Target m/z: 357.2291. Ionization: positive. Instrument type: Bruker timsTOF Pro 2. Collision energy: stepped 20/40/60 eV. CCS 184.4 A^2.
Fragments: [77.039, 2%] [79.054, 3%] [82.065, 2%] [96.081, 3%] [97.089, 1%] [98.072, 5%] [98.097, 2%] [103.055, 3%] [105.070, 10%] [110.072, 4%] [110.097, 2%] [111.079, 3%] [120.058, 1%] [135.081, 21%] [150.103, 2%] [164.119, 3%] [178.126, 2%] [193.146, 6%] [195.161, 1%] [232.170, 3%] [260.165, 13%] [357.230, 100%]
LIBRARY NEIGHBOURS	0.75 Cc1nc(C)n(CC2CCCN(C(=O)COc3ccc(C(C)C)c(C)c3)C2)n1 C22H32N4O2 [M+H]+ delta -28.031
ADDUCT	[M+H]+
NEUTRAL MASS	356.2212
CANDIDATE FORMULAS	C11H30FN8O2P (+1.4 ppm), C20H28N4O2 (+1.7 ppm), C10H26F2N10O2 (+2.8 ppm), C17H34F2O3S (+6.0 ppm); 36 CHNOPSFCl formulas within 10 ppm
FORMULA	C20H28N4O2
SMILES	CCc1ccccc1OCC(=O)N1CCCC(Cn2nc(C)nc2C)C1
